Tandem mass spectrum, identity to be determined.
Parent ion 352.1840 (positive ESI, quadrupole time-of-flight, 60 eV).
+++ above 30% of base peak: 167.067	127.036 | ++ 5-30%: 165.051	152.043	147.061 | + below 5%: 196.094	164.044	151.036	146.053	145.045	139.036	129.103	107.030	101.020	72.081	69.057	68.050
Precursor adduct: [M+H]+
Chemical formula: C18H23F2N3O2
Predicted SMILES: O=C(CN1CCCC1c1ccc(F)c(F)c1)NCC(=O)N1CCCC1
